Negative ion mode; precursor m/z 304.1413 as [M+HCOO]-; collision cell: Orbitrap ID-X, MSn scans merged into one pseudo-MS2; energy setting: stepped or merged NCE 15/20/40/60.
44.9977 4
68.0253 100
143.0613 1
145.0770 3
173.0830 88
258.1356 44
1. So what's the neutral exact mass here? 259.1433
2. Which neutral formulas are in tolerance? C13H17N5O (-0.8 ppm), C13H25NS2 (+1.0 ppm), C8H17F4N5 (+4.2 ppm), C12H21NO5 (+4.3 ppm)
3. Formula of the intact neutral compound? C13H17N5O
4. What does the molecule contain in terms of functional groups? amide; primary amine; benzene ring
5. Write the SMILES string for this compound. CC(CN)C(=O)Nc1cccc(Cn2cncn2)c1
